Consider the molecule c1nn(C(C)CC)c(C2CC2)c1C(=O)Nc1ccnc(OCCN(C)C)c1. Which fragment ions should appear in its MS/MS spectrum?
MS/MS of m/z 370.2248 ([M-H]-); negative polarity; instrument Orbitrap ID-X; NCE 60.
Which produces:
# m/z|I(rel)|Annotation
65.0140|5|
68.0136|5|
107.0609|22|C6H7N2-
108.0323|17|
109.0401|100|C5H5N2O-
163.1233|12|C10H15N2-
180.1135|13|C9H14N3O-
